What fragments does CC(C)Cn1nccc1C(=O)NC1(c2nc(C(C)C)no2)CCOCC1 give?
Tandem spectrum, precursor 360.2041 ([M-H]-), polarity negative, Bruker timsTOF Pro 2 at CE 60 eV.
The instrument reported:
67.030:36 "C3H3N2-"
96.082:100
123.093:3 "C7H11N2-"
218.133:7
